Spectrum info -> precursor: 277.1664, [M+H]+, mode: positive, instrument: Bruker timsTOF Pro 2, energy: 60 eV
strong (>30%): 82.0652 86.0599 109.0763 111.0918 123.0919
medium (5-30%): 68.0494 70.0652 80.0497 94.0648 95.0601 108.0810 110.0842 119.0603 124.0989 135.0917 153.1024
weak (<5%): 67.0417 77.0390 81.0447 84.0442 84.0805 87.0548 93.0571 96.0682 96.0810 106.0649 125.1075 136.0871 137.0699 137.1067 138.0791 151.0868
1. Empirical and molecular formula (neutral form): C14H20N4O2
2. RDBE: 7
3. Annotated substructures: urea, morpholine, pyrazole, alkyne
4. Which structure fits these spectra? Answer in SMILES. C#CCNC(=O)N1CCOCC1c1c(C)nn(C)c1C
5. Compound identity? N-(prop-2-yn-1-yl)-3-(1,3,5-trimethyl-1H-pyrazol-4-yl)morpholine-4-carboxamide
